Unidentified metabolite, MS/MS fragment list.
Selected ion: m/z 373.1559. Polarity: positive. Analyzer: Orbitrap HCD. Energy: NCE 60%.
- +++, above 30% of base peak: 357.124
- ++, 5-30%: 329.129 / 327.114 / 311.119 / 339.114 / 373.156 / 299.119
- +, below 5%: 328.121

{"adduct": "[M+H]+", "neutral_mass": "372.1474", "precursor_ion": "C23H21N2O3+", "fragments": "357.124 C22H17N2O3+; 339.114 C22H15N2O2+; 329.129 C21H17N2O2+; 328.121 C21H16N2O2+; 327.114 C21H15N2O2+; 311.119 C21H15N2O+; 299.119 C20H15N2O+", "neutral_losses": "C3H6O2 (C3H6O2 (methyl acetate or propionic acid)) to 299.119", "formula": "C23H20N2O3", "rdbe": "15", "class": "Diphenylethers", "groups": "methoxy, aniline nitrogen, benzene ring, pyridine", "smiles": "COc1cc2nccc(Nc3cccc(Oc4ccccc4)c3)c2cc1OC"}
